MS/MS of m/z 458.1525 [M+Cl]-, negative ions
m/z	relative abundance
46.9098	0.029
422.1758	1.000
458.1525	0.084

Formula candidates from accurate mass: C16H25F4N7S (+0.6 ppm), C20H29N3O5S (+0.7 ppm), C13H26F5N7OS (-2.1 ppm); 65 CHNOPSFCl formulas within 5 ppm
What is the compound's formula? C20H29N3O5S
Deduced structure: O=C1COc2ccc(S(=O)(=O)N3CCC(C(=O)N(CCC)CCC)CC3)cc2N1
Which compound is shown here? 1-[(3-oxo-3,4-dihydro-2H-1,4-benzoxazin-6-yl)sulfonyl]-N,N-dipropylpiperidine-4-carboxamide
Which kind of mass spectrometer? Orbitrap ID-X
Collision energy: NCE 15
